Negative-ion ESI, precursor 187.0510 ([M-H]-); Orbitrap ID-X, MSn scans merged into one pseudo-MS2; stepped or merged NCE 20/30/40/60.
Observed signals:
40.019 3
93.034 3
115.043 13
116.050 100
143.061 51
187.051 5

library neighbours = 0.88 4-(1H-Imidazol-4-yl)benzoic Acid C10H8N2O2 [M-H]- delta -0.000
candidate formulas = C10H8N2O2 (-1.6 ppm), C7H12ClF3 (+1.7 ppm), C5H9ClN6 (+2.9 ppm)
formula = C10H8N2O2
precursor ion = C10H7N2O2-
fragments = 143.061 C9H7N2-, 93.034 C6H5O-
rdbe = 8
smiles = O=C(O)c1ccccc1-c1cn[nH]c1
name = 2-(1H-pyrazol-4-yl)benzoic acid
